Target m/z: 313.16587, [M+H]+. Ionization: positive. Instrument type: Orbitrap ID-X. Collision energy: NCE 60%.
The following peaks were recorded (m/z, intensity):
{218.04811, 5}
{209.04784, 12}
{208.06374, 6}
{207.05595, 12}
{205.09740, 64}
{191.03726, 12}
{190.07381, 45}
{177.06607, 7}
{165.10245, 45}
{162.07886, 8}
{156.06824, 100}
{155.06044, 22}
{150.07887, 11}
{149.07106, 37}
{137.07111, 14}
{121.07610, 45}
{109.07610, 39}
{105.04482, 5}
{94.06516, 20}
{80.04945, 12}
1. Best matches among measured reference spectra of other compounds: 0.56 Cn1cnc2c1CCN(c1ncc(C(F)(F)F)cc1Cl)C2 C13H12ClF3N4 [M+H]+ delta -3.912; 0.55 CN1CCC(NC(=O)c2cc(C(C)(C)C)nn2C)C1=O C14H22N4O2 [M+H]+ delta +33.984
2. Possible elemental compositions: C17H20N4O2 (-0.1 ppm), C12H20F4N4O (+4.1 ppm), C14H26F2O3S (+4.9 ppm); 17 CHNOPSFCl formulas within 5 ppm
3. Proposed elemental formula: C17H20N4O2
4. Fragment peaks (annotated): 205.09740 C11H13N2O2+; 190.07381 C10H10N2O2+; 165.10245 C9H13N2O+; 156.06824 C10H8N2+; 155.06044 C10H7N2+; 149.07106 C8H9N2O+; 121.07610 C7H9N2+; 109.07610 C6H9N2+
5. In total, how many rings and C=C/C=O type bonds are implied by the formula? 10
